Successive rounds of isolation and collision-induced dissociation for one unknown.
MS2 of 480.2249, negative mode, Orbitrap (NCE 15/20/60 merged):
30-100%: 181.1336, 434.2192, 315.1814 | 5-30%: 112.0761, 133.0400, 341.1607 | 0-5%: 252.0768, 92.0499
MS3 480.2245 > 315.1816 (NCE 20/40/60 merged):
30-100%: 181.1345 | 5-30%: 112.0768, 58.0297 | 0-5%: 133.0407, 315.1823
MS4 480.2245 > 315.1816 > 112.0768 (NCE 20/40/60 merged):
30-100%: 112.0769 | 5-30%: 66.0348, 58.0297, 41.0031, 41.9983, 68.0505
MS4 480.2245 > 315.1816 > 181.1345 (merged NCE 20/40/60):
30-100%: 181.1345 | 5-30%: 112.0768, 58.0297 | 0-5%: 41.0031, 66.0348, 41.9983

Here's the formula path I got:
C25H30N5O5- -(C8H7NO3)-> C17H23N4O2- -(C11H13N3O)-> C6H10NO-
C25H30N5O5- -(C8H7NO3)-> C17H23N4O2- -(C7H6N2O)-> C10H17N2O-
{"adduct": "[M+HCOO]-", "formula": "C24H29N5O3", "smiles": "C1CC1CNC(=O)C1CCCN(C(=O)Nc2ccc(NC(=O)Nc3ccccc3)cc2)C1", "name": "N3-(CYCLOPROPYLMETHYL)-N1-{4-[(PHENYLCARBAMOYL)AMINO]PHENYL}PIPERIDINE-1,3-DICARBOXAMIDE"}
